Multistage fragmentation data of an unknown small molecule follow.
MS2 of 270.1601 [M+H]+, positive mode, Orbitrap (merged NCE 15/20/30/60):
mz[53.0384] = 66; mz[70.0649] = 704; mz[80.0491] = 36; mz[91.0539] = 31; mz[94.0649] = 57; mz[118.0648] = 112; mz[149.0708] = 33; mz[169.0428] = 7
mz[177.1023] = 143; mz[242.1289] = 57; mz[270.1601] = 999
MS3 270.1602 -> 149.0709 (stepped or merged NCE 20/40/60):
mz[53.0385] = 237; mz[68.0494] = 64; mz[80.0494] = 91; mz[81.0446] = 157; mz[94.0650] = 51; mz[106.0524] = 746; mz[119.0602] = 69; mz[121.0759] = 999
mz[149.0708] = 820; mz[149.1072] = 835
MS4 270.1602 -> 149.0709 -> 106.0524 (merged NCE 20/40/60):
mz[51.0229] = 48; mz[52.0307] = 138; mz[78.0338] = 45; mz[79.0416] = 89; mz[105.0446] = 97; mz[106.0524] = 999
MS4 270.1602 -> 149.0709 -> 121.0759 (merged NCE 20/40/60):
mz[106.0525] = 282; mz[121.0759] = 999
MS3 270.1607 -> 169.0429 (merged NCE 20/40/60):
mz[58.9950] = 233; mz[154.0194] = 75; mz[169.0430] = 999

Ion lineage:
C16H20N3O+ -(C8H11N)-> C8H9N2O+ -(C2H3O)-> C6H6N2+
C16H20N3O+ -(C8H11N)-> C8H9N2O+ -(CO)-> C7H9N2+
Formula: C16H19N3O
Smiles: N#CC1(CC(=O)N2CCC(Nc3ccccc3)C2)CC1
